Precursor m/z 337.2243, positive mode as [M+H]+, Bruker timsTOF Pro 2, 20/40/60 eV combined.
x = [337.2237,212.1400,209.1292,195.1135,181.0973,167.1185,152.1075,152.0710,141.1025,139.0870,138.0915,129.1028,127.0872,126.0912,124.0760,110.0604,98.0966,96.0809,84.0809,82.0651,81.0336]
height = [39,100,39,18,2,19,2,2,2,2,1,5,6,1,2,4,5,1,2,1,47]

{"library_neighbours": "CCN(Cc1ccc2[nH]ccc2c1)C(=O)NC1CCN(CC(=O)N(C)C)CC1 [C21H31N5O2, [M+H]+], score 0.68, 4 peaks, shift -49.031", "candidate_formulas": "C14H29FN4O4 (-0.8 ppm), C17H28N4O3 (+2.6 ppm), C11H29N8O2P (+5.7 ppm), C22H28N2O (-9.3 ppm); 18 CHNOPSFCl formulas within 10 ppm", "formula": "C17H28N4O3", "fragments": "212.1400 C10H18N3O2+; 209.1292 C11H17N2O2+; 81.0336 C5H5O+", "smiles": "C(CNC(=O)N(CC)Cc1ccoc1)CN1CCCC(C(N)=O)C1"}
